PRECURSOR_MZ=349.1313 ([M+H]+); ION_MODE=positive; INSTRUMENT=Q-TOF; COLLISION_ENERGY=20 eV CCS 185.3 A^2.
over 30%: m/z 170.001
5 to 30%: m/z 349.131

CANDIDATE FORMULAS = C17H13FN8 (-2.0 ppm), C14H19F3N4OS (+2.5 ppm), C12H21F4N2O3P (+4.1 ppm), C18H24Cl2F2 (+4.9 ppm), C21H17FN2O2 (-9.7 ppm); 87 CHNOPSFCl formulas within 10 ppm
FORMULA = C14H19F3N4OS
PRECURSOR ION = C14H20F3N4OS+
FRAGMENTS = 170.001 C3H3F3N3S+
RDBE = 6
SMILES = n1nc(C(F)(F)F)sc1NC(=O)NC1CCC2CCCCC2C1
NAME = 1-(decahydronaphthalen-2-yl)-3-[5-(trifluoromethyl)-1,3,4-thiadiazol-2-yl]urea
